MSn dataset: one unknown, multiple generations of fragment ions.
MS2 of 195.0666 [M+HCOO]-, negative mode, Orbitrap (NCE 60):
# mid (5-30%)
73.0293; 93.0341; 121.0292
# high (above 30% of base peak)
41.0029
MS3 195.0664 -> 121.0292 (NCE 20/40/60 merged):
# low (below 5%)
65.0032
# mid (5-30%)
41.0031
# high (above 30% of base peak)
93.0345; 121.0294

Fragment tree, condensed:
C10H11O4- -(C3H6O2)-> C7H5O2-
- Assigned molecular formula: C9H10O2
- Natural-product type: Shikimates and Phenylpropanoids; Phenylpropanoids (C6-C3); Cinnamic acids and derivatives
- Give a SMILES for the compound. C=CCc1ccc(O)c(O)c1
- Can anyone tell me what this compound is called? 4-Allylpyrocatechol
